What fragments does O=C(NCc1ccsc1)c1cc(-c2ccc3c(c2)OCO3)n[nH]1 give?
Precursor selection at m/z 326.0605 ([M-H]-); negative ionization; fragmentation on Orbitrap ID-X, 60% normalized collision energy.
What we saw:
intermediate [5 to 30%]: 40.019,65.014,116.014,130.042,131.049,143.061,157.040,158.048,159.056,183.011 | dominant [over 30%]: 41.998,118.029
